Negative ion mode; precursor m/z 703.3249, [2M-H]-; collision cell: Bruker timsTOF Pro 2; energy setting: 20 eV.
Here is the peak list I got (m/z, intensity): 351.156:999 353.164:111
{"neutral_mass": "352.1648", "formula": "C18H20N6O2", "precursor_ion": "C36H39N12O4-"}
